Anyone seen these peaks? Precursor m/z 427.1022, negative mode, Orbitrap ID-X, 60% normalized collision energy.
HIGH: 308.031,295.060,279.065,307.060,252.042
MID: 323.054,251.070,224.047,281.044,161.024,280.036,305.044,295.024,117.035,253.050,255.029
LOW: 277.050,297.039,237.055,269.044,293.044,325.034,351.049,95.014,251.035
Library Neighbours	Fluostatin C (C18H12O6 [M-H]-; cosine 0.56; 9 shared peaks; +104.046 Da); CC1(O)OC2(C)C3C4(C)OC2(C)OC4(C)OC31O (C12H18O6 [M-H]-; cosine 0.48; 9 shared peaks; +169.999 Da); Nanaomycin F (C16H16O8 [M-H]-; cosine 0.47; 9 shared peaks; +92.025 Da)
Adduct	[M-H]-
Formula	C22H20O9
Precursor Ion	C22H19O9-
Rdbe	13
Groups	phenol; alcohol; benzene ring
Smiles	CC(C)(O)CC(O)c1ccc(O)c2c(=O)c3c(O)c4c(cc3oc12)OC1OC=CC41O
